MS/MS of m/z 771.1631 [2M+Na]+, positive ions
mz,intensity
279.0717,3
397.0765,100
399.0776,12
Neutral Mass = 374.0871
Formula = C17H18N4O2S2
Fragments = 397.0765 C17H18N4NaO2S2+
Instrument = Bruker timsTOF Pro 2
Collision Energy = 40 eV
Ccs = 246.1
